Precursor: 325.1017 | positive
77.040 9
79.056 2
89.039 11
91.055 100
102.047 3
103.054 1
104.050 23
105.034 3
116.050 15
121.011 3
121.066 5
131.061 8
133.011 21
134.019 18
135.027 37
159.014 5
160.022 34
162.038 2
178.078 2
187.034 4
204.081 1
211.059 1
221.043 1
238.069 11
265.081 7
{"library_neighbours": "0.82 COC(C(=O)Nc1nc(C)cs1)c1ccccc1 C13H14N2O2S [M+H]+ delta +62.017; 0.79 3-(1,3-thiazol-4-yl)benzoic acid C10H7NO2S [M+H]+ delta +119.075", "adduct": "[M+H]+", "neutral_mass": "324.0932", "candidate_formulas": "C15H17FN2O3S (+0.1 ppm), C7H19ClF2N6O2S (-0.8 ppm), C18H16N2O2S (+3.6 ppm); 73 CHNOPSFCl formulas within 10 ppm", "formula": "C18H16N2O2S", "precursor_ion": "C18H17N2O2S+", "fragments": "160.022 C9H6NS+; 116.050 C8H6N+; 104.050 C7H6N+; 91.055 C7H7+; 89.039 C7H5+", "diagnostic_ions": "91.055 = benzyl/tropylium, 77.040 = phenyl", "smiles": "COC(C(=O)Nc1nc(-c2ccccc2)cs1)c1ccccc1", "name": "2-methoxy-2-phenyl-N-(4-phenyl-1,3-thiazol-2-yl)acetamide", "instrument": "Bruker timsTOF Pro 2", "collision_energy": "60 eV"}
